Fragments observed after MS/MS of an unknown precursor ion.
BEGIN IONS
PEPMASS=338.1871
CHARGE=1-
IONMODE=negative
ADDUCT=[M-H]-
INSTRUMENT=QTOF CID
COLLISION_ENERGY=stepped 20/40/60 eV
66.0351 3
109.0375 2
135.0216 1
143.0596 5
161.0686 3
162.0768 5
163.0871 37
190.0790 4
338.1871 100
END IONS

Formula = C20H25N3O2
Smiles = Cc1cccc(C(C)NC(=O)c2c[nH]c(C(=O)N3CCCC3)c2)c1C
